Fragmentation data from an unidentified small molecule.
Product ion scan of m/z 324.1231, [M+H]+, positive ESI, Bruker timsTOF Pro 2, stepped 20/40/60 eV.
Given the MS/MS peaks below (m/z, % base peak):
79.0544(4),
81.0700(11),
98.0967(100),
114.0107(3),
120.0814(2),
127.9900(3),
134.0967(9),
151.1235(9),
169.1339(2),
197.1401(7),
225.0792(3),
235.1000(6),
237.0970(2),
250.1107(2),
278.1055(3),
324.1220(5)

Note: [M+H]+ assumed; M = 324.1231 - 1.0073 = 323.1158 Da.
Of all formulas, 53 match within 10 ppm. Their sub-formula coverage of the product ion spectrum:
C14H18ClN5O2 +2.9 ppm, 99%
C13H18N5O3P +3.4 ppm, 100%
C12H14FN7O3 +5.0 ppm, 99%
In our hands C14H18ClN5O2 and C13H18N5O3P covered the product ions equally; we went with C14H18ClN5O2 (+2.9 ppm, RDBE 8).
Fragment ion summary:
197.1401 C9H17N4O+, loss of C5H2ClNO
151.1235 C9H15N2+, loss of C5H4ClN3O2
98.0967 C6H12N+, loss of C8H7ClN4O2
81.0700 C6H9+, loss of C8H10ClN5O2
79.0544 C6H7+, loss of C8H12ClN5O2
Possible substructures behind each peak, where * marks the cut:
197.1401 *NC1CCCCC1n1cc(CO)nn1
98.0967 *NC1CCCCC1*
81.0700 *C1CCCCC1*
79.0544 *C1CCCCC1*
Formula C14H18ClN5O2 - structure c1(CO)cn(C2CCCCC2NC(=O)c2cc(Cl)c[nH]2)nn1.
